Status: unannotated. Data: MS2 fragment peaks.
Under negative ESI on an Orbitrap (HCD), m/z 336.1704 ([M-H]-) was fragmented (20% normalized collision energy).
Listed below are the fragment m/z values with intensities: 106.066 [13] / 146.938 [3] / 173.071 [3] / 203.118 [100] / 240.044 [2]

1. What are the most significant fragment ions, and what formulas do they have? 203.118 C12H15N2O-; 106.066 C7H8N-
2. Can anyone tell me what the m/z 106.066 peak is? C7H8N-
3. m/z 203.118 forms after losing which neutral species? C8H7NO
4. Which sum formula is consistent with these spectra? C20H23N3O2
5. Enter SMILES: CCC(=O)N1CCCc2ccc(NC(=O)Nc3cccc(C)c3)cc21
